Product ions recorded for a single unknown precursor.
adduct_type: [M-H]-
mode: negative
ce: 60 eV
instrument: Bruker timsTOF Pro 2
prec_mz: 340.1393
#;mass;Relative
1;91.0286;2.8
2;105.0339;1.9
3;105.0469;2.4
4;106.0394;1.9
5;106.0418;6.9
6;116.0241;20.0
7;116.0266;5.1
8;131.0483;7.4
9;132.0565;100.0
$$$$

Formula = C15H18F3N5O
Smiles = Cc1nc(C(=O)N2CCC(C(F)(F)F)C(CN)C2)c2cc[nH]c2n1
Name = 1-(1-{2-methyl-7H-pyrrolo[2,3-d]pyrimidine-4-carbonyl}-4-(trifluoromethyl)piperidin-3-yl)methanamine
